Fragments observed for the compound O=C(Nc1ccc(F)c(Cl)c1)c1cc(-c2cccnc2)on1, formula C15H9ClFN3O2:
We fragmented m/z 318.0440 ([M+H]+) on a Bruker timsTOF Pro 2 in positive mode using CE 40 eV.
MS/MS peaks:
strong (>30%): 147.0555 [C8H7N2O+]
medium (5-30%): 79.0415 [C5H5N+] 80.0491 [C5H6N+] 92.0495 [C6H6N+] 105.0448 106.0286 119.0605 [C7H7N2+] 129.0447 [C8H5N2+]
weak (<5%): 78.0340 [C5H4N+] 102.0338 104.0493
CCS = 183.8
